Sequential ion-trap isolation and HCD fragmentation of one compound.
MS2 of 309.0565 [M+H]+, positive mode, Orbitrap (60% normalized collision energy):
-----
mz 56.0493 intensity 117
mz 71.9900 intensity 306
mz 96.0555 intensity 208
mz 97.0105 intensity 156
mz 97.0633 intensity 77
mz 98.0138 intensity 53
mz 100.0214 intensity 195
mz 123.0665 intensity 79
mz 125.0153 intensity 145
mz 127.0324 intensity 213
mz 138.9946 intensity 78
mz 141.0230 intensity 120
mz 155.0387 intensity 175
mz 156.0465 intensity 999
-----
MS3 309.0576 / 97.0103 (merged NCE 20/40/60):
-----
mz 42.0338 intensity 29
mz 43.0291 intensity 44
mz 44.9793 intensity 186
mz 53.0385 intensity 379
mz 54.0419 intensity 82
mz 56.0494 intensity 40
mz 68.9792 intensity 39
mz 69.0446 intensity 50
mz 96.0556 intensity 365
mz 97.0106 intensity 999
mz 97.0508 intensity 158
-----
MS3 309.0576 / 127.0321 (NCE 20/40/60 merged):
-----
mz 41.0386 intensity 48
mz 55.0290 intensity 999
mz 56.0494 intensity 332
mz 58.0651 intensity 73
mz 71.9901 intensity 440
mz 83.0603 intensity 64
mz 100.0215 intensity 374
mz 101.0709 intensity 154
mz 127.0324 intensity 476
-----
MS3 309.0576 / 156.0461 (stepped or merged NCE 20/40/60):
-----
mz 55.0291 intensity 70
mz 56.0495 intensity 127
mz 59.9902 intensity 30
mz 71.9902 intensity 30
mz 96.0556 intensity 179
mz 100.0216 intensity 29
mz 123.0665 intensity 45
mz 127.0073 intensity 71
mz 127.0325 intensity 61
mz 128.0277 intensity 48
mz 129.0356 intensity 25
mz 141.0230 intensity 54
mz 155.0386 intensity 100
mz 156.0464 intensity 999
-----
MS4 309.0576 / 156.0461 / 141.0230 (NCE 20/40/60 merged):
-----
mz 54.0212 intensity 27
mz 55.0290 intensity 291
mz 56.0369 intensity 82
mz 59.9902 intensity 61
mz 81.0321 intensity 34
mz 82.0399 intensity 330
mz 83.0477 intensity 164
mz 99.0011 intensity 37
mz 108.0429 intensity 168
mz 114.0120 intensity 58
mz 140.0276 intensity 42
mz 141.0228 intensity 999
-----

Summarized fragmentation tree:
C13H14ClN4OS+, minus C8H6ClO gives C5H8N4S+, minus CH3 gives C4H5N4S+
formula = C13H13ClN4OS
smiles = O=C(CSC1=NNC2=NCCCN21)c1ccc(Cl)cc1
